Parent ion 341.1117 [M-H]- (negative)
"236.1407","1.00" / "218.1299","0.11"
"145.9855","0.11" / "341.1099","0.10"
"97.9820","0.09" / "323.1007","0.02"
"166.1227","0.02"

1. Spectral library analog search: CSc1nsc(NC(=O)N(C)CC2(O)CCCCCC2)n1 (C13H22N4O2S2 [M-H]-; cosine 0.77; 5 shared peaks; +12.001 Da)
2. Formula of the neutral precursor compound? C14H22N4O2S2
3. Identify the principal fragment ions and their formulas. 145.9855 C3H4N3S2-; 97.9820 C2N3S-
4. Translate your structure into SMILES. C1(O)CCCCC1C1CCCN1C(=O)Nc1nc(SC)ns1
5. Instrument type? Bruker timsTOF Pro 2
6. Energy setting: 40 eV
7. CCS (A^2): 184.3
